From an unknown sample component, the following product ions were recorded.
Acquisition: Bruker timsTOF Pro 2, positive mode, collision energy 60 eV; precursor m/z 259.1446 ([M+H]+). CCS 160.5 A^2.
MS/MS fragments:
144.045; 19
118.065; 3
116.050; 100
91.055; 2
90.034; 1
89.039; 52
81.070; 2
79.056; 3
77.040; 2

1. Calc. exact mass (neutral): 258.1368
2. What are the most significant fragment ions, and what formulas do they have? 144.045 C9H6NO+; 118.065 C8H8N+; 116.050 C8H6N+
3. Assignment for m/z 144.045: C9H6NO+
4. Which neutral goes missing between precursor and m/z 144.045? C6H13NO
5. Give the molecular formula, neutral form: C15H18N2O2
6. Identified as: 1-(indolizine-2-carbonyl)-2,2-dimethylpyrrolidin-3-ol
7. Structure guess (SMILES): CC1(C)C(O)CCN1C(=O)c1cc2ccccn2c1
